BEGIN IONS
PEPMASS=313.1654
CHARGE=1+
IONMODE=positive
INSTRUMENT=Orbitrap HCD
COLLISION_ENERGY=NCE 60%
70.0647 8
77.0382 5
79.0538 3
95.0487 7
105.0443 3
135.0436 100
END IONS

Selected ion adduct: [M+H]+. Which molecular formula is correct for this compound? C17H20N4O2. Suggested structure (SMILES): COc1ccccc1C(=O)NCc1nccc(N2CCCC2)n1.
